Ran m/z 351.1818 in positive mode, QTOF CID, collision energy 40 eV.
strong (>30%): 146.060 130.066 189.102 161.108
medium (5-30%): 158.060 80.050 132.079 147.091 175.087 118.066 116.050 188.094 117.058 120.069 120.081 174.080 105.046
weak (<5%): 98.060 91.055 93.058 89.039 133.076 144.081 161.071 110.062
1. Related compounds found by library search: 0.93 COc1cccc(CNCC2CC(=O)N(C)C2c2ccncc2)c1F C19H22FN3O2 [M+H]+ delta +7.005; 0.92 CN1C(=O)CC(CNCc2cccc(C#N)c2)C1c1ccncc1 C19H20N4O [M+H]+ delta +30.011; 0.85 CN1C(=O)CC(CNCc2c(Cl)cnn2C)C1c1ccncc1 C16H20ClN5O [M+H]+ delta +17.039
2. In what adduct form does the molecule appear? [M+H]+
3. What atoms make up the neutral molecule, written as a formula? C20H22N4O2
4. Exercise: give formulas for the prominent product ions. 189.102 C11H13N2O+; 161.108 C10H13N2+; 158.060 C10H8NO+; 146.060 C9H8NO+; 130.066 C9H8N+
5. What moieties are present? lactam; methoxy; secondary amine; nitrile; benzene ring; pyridine
6. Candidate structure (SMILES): COc1cc(CNCC2CC(=O)N(C)C2c2ccncc2)ccc1C#N
